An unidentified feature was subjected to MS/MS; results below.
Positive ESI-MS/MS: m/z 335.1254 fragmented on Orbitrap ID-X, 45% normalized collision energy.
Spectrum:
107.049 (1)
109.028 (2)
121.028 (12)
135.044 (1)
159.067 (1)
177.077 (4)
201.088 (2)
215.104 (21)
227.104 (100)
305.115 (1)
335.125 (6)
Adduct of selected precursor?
[M+H]+
Enter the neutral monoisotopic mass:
334.1178
Molecular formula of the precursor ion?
C17H15N6O2+
What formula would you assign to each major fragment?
227.104 C11H11N6+, 215.104 C10H11N6+, 121.028 C7H5O2+
Give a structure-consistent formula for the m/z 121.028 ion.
C7H5O2+
Precursor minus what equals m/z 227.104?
C6H4O2
What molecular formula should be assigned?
C17H14N6O2
Rings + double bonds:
14
Substructure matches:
benzene ring, pyrazole, pyrimidine
Candidate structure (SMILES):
Cn1nccc1-c1ccnc2nc(C3COc4ccccc4O3)nn12
Give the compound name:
2-(2,3-dihydro-1,4-benzodioxin-2-yl)-7-(1-methyl-1H-pyrazol-5-yl)[1,2,4]triazolo[1,5-a]pyrimidine
